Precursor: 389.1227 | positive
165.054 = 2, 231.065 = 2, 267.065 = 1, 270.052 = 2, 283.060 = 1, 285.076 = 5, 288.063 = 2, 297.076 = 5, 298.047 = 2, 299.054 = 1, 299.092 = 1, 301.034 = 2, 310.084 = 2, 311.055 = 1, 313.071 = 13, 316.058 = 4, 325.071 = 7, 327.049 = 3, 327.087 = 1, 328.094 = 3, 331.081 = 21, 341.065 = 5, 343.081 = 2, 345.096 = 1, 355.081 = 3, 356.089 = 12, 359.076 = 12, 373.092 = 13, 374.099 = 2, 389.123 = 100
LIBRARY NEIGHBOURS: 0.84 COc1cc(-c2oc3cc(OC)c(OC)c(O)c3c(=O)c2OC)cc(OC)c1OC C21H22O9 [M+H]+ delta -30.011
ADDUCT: [M+H]+
CANDIDATE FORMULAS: C16H24F4O2S2 (+0.1 ppm), C20H20O8 (-1.0 ppm), C15H17N8O3P (-1.8 ppm); 81 CHNOPSFCl formulas within 5 ppm
FORMULA: C20H20O8
CLASS: Phenylpropanoids and polyketides > Flavonoids
NP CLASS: Shikimates and Phenylpropanoids > Flavonoids
SMILES: COc1ccc(-c2oc3cc(OC)c(OC)c(O)c3c(=O)c2OC)cc1OC
NAME: Artemetin
MAIN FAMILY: Asteraceae
INSTRUMENT: Orbitrap ID-X
COLLISION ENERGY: stepped or merged NCE 20/45/60
